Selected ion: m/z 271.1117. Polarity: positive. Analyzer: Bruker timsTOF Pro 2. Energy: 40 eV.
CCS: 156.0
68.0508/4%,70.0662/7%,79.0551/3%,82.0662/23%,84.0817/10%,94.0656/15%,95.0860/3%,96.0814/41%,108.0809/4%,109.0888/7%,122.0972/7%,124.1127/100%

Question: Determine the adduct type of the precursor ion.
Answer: [M+H]+
Question: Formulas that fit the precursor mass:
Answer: C20H14O (-0.2 ppm), C12H18N2O3S (+2.3 ppm), C10H23O4PS (-3.9 ppm); 27 CHNOPSFCl formulas within 10 ppm
Question: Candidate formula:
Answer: C12H18N2O3S
Question: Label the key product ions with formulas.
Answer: 124.1127 C8H14N+; 96.0814 C6H10N+; 94.0656 C6H8N+; 84.0817 C5H10N+; 82.0662 C5H8N+
Question: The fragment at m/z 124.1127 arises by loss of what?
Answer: C4H5NO3S
Question: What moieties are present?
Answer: tertiary amine, sulfonamide, piperidine, furan
Question: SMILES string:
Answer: C=CCN1CCC(NS(=O)(=O)c2ccco2)CC1
